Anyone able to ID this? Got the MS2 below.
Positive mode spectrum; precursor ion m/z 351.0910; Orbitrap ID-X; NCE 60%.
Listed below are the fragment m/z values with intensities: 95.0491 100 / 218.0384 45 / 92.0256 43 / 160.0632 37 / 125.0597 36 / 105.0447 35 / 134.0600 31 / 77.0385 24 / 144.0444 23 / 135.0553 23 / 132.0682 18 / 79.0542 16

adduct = [M+H]+
formula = C18H14N4O2S
smiles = COc1ccc(C2Nn3c(nnc3-c3cc4ccccc4o3)S2)cc1
